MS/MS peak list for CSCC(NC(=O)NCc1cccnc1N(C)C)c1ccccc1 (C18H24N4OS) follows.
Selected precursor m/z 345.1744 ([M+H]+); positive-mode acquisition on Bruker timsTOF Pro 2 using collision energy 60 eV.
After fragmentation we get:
≤ 5 %: 135.027 [C8H7S+] / 119.061 [C7H7N2+] / 108.081 [C7H10N+]
5–30 %: 136.034 [C8H8S+] / 123.092 [C7H11N2+] / 108.068 [C6H8N2+] / 104.061 [C8H8+] / 103.054 [C8H7+] / 94.065 [C6H8N+] / 65.039
> 30 %: 135.092 [C8H11N2+] / 92.050 [C6H6N+]
Collision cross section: 183.4
